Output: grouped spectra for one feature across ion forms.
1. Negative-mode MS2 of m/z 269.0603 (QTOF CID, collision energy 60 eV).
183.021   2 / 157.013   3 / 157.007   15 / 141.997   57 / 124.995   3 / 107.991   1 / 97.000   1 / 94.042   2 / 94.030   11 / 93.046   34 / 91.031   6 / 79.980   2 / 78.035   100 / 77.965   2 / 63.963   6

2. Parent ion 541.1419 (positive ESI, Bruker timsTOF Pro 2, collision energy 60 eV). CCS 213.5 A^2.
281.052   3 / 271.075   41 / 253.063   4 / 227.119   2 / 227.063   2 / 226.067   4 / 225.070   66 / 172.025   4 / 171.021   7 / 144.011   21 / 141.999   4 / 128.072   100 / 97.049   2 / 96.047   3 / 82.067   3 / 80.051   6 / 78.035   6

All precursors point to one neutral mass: 270.0676 from 269.0603 as [M-H]-, 270.0673 from 541.1419 as [2M+H]+.
Q: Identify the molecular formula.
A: C11H14N2O4S
Q: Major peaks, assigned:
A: from the [2M+H]+ precursor, 253.063 C11H13N2O3S+; 171.021 C6H7N2O2S+; 144.011 C5H6NO2S+; 128.072 C6H10NO2+; 78.035 C5H4N+
Q: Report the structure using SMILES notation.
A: O=C(O)C1CCCN(S(=O)(=O)c2cccnc2)C1
